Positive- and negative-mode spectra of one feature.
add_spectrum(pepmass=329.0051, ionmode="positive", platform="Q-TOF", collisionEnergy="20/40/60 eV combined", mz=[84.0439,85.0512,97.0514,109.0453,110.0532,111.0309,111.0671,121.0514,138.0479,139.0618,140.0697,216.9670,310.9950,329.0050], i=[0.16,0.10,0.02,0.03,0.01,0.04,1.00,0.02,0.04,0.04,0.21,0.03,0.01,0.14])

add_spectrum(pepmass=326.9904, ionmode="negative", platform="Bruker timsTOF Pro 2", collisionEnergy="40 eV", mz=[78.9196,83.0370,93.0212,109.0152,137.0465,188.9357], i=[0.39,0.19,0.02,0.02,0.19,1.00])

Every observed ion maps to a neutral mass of 327.9978 from 329.0051 as [M+H]+; 327.9977 from 326.9904 as [M-H]-.
FORMULA	C11H10BrFN4O2
FRAGMENTS	from the [M+H]+ precursor, 139.0618 C5H7N4O+; 85.0512 C2H5N4+
SMILES	CC(Oc1ccc(F)cc1Br)C(=O)Nc1nnc[nH]1
